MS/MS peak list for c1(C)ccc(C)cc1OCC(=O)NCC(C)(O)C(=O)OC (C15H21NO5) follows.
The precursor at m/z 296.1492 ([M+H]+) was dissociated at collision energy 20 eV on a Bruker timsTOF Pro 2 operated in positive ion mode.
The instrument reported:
86.061 280 C4H8NO+
116.070 25 C5H10NO2+
135.081 238 C9H11O+
146.082 43 C6H12NO3+
157.074 23 C7H11NO3+
163.076 40 C10H11O2+
218.118 91 C13H16NO2+
228.102 30 C14H14NO2+
236.129 999 C13H18NO3+
246.113 76 C14H16NO3+
278.139 154 C15H20NO4+
296.150 72 C15H22NO5+
